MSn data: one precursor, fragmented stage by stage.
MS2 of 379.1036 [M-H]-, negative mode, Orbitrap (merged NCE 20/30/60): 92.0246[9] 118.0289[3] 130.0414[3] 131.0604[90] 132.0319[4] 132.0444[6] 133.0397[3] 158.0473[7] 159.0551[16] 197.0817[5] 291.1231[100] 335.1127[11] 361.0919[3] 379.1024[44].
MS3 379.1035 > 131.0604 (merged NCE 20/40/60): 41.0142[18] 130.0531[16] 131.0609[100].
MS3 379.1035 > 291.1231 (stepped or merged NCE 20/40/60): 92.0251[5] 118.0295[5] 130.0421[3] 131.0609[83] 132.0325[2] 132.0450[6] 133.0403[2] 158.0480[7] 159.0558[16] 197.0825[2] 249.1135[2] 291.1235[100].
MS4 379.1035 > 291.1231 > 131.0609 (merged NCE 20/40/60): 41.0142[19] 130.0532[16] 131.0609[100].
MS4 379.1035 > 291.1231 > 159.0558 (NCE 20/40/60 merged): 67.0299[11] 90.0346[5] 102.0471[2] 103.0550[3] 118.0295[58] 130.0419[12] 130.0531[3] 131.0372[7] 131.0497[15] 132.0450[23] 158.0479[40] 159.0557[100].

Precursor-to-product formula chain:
C19H15N4O5- -(C2O4)-> C17H15N4O-
formula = C19H16N4O5
smiles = O=C(O)Cc1ccc(Nc2nccc(Nc3ccc(O)c(C(=O)O)c3)n2)cc1
